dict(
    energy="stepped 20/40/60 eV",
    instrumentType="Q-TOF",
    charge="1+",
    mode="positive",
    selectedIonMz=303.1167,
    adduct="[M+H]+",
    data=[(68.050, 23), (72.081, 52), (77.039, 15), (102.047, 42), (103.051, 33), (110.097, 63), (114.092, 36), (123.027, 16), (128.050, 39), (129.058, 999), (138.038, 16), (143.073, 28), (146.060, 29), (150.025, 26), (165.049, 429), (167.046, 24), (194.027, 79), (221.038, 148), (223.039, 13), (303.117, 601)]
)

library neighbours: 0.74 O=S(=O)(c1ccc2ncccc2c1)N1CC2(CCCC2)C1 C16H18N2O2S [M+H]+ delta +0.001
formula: C16H18N2O2S
fragments: 221.038 C10H9N2O2S+; 165.049 C8H9N2S+; 129.058 C9H7N+
smiles: CC1(C)C2CN(S(=O)(=O)c3cccc4ccncc34)CC21
